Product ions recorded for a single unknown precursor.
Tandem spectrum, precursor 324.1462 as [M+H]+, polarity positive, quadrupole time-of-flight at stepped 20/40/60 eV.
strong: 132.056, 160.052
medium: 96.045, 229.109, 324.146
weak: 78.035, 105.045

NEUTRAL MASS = 323.1382
PRECURSOR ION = C17H18N5O2+
FORMULA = C17H17N5O2
SMILES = Cn1ncc2cc(C(=O)N3CCC(Oc4ccccn4)C3)cnc21
NAME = 2-[(1-{1-methyl-1H-pyrazolo[3,4-b]pyridine-5-carbonyl}pyrrolidin-3-yl)oxy]pyridine
